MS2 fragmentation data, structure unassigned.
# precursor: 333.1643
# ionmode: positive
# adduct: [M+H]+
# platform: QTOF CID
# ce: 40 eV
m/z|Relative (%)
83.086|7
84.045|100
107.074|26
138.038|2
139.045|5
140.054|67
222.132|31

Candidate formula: C18H24N2O2S. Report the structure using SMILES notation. Cc1cc(SC2CCCCC2)ccc1NC(=O)C1CCC(=O)N1.
